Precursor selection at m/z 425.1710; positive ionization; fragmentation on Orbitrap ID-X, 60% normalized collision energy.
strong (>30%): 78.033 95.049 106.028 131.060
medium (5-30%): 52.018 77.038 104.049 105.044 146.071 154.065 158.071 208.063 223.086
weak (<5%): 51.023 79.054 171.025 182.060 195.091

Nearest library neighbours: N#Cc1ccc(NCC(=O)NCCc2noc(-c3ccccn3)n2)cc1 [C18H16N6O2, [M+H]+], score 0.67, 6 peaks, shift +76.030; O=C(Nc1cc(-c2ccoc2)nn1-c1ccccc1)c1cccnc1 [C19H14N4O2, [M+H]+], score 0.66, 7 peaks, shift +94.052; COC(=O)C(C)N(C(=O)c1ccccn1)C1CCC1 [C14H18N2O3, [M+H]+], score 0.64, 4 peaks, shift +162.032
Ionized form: [M+H]+
Proposed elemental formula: C24H20N6O2
Present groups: amide; benzene ring; pyridine
What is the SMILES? Cc1ccc(-c2cc(C(=O)NCc3nncn3-c3ccccc3)c3c(C)noc3n2)cc1
